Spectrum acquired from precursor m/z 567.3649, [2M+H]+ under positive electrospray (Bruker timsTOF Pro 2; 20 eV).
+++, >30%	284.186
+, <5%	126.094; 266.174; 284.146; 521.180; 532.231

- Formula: C15H25NO4
- Top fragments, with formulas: 284.186 C15H26NO4+
- SMILES: CC(CN(C(=O)C1C(C)OC(C)C1C)C1CC1)C(=O)O
- Give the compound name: 3-[N-cyclopropyl-1-(2,4,5-trimethyloxolan-3-yl)formamido]-2-methylpropanoic acid
